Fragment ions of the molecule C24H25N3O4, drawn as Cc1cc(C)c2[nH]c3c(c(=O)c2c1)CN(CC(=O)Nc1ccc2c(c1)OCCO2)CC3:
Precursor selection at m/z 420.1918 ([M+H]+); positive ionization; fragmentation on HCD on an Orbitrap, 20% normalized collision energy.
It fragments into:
164.071|0.045,200.107|0.198,212.107|0.416,221.092|0.185,241.133|0.326,420.191|1.000
